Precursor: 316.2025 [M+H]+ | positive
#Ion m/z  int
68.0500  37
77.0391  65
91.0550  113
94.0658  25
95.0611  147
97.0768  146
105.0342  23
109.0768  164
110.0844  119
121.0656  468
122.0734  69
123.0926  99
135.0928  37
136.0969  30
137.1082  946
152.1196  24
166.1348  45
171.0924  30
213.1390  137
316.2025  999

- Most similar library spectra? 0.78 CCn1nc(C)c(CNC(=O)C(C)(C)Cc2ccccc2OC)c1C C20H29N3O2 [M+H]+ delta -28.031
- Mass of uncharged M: 315.1947
- Empirical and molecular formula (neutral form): C18H25N3O2
- Peak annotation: 137.1082 C8H13N2+; 123.0926 C7H11N2+; 121.0656 C8H9O+; 110.0844 C6H10N2+; 109.0768 C6H9N2+; 97.0768 C5H9N2+; 95.0611 C5H7N2+; 91.0550 C7H7+
- Peaks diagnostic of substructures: 91.0550 = benzyl/tropylium, 77.0391 = phenyl
- Contained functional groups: amide; methoxy; benzene ring; pyrazole
- Which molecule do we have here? (2R)-2-methoxy-N-methyl-N-{[1-methyl-3-(propan-2-yl)-1H-pyrazol-4-yl]methyl}-2-phenylacetamide
- SMILES: COC(C(=O)N(C)Cc1cn(C)nc1C(C)C)c1ccccc1
- MS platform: Bruker timsTOF Pro 2
- Collision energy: stepped 20/40/60 eV
- Collision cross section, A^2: 176.4
